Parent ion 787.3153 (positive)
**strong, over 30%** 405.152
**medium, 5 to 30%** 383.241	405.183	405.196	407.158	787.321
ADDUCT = [2M+Na]+
FORMULA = C20H22N4O4
RDBE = 12
INSTRUMENT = Bruker timsTOF Pro 2
COLLISION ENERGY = 20 eV
CCS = 274.7
